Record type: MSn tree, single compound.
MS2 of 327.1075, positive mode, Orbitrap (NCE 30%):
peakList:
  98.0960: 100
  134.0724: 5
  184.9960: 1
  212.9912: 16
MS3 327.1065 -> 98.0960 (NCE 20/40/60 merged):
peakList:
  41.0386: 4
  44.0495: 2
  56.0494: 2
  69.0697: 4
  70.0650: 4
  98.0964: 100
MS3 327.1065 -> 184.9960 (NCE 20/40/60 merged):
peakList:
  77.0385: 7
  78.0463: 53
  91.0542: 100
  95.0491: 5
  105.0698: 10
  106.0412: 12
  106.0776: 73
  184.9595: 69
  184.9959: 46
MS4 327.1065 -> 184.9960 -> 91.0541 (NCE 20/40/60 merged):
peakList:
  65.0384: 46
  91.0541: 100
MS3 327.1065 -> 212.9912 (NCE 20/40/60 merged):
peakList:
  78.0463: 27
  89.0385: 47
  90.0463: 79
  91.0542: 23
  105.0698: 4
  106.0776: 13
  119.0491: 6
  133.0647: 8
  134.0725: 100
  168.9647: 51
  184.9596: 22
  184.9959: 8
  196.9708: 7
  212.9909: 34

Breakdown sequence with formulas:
C15H24BrN2O+ -(C9H12BrNO)-> C6H12N+
C15H24BrN2O+ -(C7H14N2O)-> C8H10Br+ -(CH3Br)-> C7H7+
C15H24BrN2O+ -(C6H14N2)-> C9H10BrO+
1. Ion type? [M+H]+
2. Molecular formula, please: C15H23BrN2O
3. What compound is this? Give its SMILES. CCOc1ccc(Br)cc1CNCC1CCNCC1
4. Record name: N-(5-bromo-2-ethoxybenzyl)-N-(4-piperidinylmethyl)amine
